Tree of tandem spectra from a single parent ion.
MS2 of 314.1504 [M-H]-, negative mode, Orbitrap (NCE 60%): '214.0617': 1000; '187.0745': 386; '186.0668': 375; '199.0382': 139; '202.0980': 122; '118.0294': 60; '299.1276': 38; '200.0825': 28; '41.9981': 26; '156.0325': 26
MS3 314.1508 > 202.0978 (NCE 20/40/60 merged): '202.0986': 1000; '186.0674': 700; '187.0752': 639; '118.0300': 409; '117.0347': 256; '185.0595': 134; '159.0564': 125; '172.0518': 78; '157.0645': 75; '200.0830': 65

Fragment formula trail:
C17H20N3O3- -(C6H8O2)-> C11H12N3O-
FORMULA	C17H21N3O3
SMILES	COc1cccc(-c2cc(NC(=O)C3CCOCC3)n(C)n2)c1
